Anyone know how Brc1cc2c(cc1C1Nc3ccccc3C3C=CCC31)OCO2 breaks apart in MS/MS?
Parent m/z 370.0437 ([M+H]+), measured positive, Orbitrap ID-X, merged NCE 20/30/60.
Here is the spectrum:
strong (>30%): 106.065 [C7H8N+] 130.065 [C9H8N+] 156.081 [C11H10N+] 170.097 [C12H12N+] 212.955 [C8H6BrO2+] 224.071 [C14H10NO2+] 290.118 [C19H16NO2+]
medium (5-30%): 118.065 [C8H8N+] 135.044 [C8H7O2+] 143.073 [C10H9N+] 167.073 [C12H9N+] 168.081 [C12H10N+] 225.079 [C14H11NO2+] 291.126 [C19H17NO2+] 303.997 [C14H11BrNO2+] 370.044 [C19H17BrNO2+]
